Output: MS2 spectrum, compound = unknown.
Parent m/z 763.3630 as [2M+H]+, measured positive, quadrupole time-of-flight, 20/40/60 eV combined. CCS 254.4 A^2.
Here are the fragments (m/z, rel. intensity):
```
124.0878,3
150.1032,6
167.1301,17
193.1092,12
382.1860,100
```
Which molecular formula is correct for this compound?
C18H22F3N5O
Assigned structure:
c1(CNC(=O)NC(C)c2nnc3n2CCCC3)ccccc1CC(F)(F)F
